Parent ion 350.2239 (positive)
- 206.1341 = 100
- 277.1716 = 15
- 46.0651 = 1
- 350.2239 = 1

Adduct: [M+H]+
Candidate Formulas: C19H28FN3O2 (+0.2 ppm), C12H28FN9S (-1.8 ppm), C22H27N3O (+3.5 ppm); 11 CHNOPSFCl formulas within 5 ppm
Formula: C19H28FN3O2
Fragments: 277.1716 C16H22FN2O+; 206.1341 C13H17FN+
Smiles: CC(NC(=O)CN1CCC(Cc2cccc(F)c2)CC1)C(=O)N(C)C
Instrument: Orbitrap ID-X
Collision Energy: NCE 30
